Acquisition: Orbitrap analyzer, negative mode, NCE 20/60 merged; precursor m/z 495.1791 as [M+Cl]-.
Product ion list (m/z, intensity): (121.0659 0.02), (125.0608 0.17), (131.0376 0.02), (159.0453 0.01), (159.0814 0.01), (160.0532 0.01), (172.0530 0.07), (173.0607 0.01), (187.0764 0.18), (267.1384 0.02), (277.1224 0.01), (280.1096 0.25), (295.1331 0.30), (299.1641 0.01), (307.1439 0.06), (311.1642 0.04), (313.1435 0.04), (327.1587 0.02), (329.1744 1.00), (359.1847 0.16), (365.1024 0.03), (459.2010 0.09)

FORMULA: C25H32O8
SMILES: CC12C=CC(=O)C=C1CCC1C2C(O)CC2(C)C1CCC2(O)C(=O)COC(=O)CCC(=O)O
NAME: Prednisolone hemisuccinate
